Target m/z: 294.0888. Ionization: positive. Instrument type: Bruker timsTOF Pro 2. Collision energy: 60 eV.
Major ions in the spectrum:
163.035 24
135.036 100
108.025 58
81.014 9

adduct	[M+H]+
precursor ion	C13H13FN3O4+
formula	C13H12FN3O4
smiles	O1CCN(C(=O)c2cc(F)cc3[nH]cnc23)C(C(=O)O)C1
